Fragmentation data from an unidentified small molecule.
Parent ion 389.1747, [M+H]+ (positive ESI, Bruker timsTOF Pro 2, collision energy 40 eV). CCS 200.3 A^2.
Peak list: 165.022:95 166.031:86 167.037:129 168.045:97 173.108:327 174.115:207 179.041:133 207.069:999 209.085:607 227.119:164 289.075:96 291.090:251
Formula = C20H25ClN4O2
Smiles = CC(C)(C)c1noc(CCC(=O)N2CCN(C3CC3)c3ccc(Cl)cc32)n1
